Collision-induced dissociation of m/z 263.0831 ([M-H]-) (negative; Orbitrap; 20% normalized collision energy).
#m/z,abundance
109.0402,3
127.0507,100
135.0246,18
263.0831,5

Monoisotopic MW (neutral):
264.0910
So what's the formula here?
C13H13FN2O3
Q: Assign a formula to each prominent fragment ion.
127.0507 C5H7N2O2-
Q: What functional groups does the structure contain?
amide; imide; benzene ring; aryl fluoride
SMILES:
O=C1CCC(NC(=O)Cc2ccc(F)cc2)C(=O)N1
